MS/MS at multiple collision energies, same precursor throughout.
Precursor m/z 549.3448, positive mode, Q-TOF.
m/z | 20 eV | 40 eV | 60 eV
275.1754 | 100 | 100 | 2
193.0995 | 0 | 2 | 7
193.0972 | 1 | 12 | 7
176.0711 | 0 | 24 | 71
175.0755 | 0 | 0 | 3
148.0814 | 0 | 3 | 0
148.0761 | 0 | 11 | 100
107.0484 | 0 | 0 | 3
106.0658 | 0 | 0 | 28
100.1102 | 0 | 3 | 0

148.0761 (C9H10NO+) becomes the base peak at high energy, while 275.1754 (C16H23N2O2+) holds that role at low energy.
{"adduct": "[2M+H]+", "formula": "C16H22N2O2", "smiles": "CC(=O)Nc1ccc(CC(=O)NC2CCCCC2)cc1"}
